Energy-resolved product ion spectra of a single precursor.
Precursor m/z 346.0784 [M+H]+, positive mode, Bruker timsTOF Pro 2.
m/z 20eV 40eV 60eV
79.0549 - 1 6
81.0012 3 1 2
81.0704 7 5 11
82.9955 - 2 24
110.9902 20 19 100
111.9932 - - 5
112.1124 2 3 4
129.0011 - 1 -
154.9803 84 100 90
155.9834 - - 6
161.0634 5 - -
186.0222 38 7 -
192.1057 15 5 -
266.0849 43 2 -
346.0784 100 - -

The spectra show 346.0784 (C14H20NO5S2+) as the strongest signal at low energy, with 110.9902 (C5H3OS+) taking its place at high energy.
Q: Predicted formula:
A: C14H19NO5S2
Q: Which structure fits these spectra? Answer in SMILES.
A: CN(C(=O)c1ccc(C(=O)O)s1)C1CCCCC1S(C)(=O)=O
